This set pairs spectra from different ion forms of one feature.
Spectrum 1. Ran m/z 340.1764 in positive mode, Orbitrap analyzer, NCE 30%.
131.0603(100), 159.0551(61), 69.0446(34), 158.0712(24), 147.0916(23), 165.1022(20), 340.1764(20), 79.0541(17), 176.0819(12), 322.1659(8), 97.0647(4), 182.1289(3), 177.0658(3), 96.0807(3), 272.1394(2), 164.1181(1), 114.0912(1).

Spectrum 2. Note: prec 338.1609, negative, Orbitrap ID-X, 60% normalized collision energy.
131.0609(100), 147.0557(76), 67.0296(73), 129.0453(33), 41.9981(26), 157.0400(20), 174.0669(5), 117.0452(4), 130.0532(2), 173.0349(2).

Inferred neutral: 339.1691 from 340.1764 as [M+H]+; 339.1682 from 338.1609 as [M-H]-
1. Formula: C18H21N5O2
2. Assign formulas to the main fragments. from the [M-H]- precursor, 147.0557 C8H7N2O-; 131.0609 C8H7N2-; 129.0453 C8H5N2-; 67.0296 C3H3N2-; 41.9981 CNO-
3. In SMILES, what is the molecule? O=C(Cc1c[nH]c2cccnc12)NC1CC(Cn2cccn2)CC1O
